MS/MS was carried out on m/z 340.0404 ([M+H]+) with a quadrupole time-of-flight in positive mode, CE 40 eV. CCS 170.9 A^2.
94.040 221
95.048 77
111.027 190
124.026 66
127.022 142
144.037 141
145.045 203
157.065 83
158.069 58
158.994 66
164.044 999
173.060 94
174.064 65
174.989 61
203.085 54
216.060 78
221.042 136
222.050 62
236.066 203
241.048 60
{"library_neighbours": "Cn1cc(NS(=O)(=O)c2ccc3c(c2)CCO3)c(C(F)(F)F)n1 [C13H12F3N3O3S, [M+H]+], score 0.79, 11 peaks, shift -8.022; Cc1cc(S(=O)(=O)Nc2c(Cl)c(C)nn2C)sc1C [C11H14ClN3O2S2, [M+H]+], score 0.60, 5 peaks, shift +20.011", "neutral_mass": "339.0323", "formula": "C11H12F3N3O2S2", "fragments": "174.989 C6H7O2S2+; 164.044 C5H5F3N3+; 158.994 C6H7OS2+; 94.040 C4H4N3+", "groups": "sulfonamide, thiophene, pyrazole, trifluoromethyl", "smiles": "Cn1cc(NS(=O)(=O)c2cc(C)sc2C)c(C(F)(F)F)n1"}
